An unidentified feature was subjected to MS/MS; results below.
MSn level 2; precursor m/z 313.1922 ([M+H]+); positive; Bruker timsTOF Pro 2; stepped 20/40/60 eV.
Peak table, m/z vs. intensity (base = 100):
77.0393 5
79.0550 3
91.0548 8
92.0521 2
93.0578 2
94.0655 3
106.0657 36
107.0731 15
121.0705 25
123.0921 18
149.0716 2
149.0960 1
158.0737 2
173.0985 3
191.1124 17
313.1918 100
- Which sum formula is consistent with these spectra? C19H24N2O2
- Predicted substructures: amide; methoxy; benzene ring; pyridine
- Which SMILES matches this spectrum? c1ccc(OC)c(CC(C)CC(=O)NCc2ccc(C)nc2)c1
- Name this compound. 4-(2-methoxyphenyl)-3-methyl-N-[(6-methylpyridin-3-yl)methyl]butanamide
